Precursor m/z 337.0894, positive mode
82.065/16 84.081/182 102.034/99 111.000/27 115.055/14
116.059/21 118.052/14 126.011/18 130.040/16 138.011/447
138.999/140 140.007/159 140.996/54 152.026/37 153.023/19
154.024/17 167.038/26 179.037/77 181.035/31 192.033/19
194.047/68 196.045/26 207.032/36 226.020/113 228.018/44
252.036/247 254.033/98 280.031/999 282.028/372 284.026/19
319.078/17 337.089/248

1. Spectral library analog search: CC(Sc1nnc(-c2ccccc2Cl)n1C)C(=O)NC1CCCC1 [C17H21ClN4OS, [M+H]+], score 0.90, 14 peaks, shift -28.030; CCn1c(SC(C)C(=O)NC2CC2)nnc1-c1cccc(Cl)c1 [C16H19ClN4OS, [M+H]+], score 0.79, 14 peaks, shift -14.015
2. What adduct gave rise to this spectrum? [M+H]+
3. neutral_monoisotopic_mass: 336.0812
4. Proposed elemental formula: C15H17ClN4OS
5. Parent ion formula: C15H18ClN4OS+
6. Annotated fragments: 280.031 C12H11ClN3OS+; 252.036 C11H11ClN3S+; 226.020 C9H9ClN3S+; 194.047 C9H9ClN3+; 84.081 C5H10N+
7. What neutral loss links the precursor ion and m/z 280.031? C3H7N
8. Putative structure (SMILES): CC(Sc1nnc(-c2ccccc2Cl)n1C)C(=O)NC1CC1
9. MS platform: Bruker timsTOF Pro 2
10. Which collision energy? 20/40/60 eV combined
11. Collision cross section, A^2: 177.9
